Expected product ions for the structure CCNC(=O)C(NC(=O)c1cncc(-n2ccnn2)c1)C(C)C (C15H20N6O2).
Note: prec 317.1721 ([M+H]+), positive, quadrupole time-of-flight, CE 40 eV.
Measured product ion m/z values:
70.0663 13% "C4H8N+" | 76.0186 9% "C5H2N+" | 90.0346 19% "C6H4N+" | 117.0456 100% | 134.0488 8% | 145.0406 63% | 147.0561 28% | 173.0605 16% | 176.0965 38% | 216.1140 72% "C12H14N3O+" | 216.1181 17% | 244.1365 5%
